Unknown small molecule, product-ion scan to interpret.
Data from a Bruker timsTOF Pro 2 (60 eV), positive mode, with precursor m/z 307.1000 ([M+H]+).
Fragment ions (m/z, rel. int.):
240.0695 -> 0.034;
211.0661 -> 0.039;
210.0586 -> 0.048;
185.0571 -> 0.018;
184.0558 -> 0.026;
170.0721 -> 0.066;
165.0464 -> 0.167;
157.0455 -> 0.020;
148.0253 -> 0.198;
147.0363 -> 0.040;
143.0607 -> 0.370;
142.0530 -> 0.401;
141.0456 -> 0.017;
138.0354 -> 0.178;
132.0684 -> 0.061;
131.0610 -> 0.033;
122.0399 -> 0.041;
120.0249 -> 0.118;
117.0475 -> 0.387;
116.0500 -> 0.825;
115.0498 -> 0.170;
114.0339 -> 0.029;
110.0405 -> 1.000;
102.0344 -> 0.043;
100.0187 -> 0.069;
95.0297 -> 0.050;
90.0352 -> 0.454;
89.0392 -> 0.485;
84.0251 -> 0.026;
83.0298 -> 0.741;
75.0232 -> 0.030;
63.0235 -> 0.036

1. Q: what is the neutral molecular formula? C17H11FN4O
2. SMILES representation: Fc1ccc2ncnc(Oc3ccc(-n4cccn4)cc3)c2c1
